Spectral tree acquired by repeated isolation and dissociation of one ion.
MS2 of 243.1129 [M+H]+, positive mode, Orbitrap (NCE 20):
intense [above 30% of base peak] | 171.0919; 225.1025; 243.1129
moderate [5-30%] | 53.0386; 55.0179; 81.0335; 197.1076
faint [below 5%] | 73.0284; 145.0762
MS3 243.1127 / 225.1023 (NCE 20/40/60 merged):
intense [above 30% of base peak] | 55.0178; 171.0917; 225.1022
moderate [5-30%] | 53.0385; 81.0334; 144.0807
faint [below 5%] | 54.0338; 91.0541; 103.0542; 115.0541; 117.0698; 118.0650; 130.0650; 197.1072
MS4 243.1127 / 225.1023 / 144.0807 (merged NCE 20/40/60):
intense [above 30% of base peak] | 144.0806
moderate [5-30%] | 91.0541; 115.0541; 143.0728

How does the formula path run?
C14H15N2O2+, minus H2O gives C14H13N2O+
{"formula": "C14H14N2O2", "smiles": "O=C(O)C1CCC1n1cc(-c2ccccc2)cn1"}
